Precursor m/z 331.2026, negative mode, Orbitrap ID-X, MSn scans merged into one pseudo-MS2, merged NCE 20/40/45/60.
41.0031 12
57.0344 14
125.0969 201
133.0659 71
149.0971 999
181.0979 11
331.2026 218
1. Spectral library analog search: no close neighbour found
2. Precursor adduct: [M-H]-
3. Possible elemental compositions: C19H28N2O3 (-0.4 ppm), C9H26F2N8O3 (+0.9 ppm), C13H29N6O2P (+2.8 ppm), C16H29FN2O4 (-3.8 ppm), C12H25FN8O2 (+4.3 ppm); 10 CHNOPSFCl formulas within 5 ppm
4. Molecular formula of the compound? C19H28N2O3
5. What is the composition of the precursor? C19H27N2O3-
6. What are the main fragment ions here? 149.0971 C10H13O-; 133.0659 C9H9O-
7. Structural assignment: CC(C)(C)c1ccc(OCC(=O)NNC(=O)C2CCCCC2)cc1
